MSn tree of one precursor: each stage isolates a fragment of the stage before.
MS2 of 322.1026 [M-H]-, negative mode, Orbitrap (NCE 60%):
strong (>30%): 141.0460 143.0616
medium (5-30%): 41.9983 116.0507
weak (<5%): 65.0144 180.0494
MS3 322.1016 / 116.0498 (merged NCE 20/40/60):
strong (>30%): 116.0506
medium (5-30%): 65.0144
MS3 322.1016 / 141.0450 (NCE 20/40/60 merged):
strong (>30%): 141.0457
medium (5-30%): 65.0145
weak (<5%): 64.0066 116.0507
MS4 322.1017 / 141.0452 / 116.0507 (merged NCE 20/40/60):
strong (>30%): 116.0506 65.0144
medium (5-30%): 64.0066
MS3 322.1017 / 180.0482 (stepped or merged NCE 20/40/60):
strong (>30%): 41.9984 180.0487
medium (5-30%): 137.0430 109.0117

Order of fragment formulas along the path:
C18H16N3OS-, minus C10H10N2OS gives C8H6N-
C18H16N3OS-, minus C9H11NOS gives C9H5N2-
C18H16N3OS-, minus C9H6N2 gives C9H10NOS-
formula	C18H17N3OS
smiles	s1cc(C(=O)NN=Cc2c[nH]c3ccccc23)c2c1CCCC2
name	N'-(1H-indol-3-ylmethylene)-4,5,6,7-tetrahydro-1-benzothiophene-3-carbohydrazide
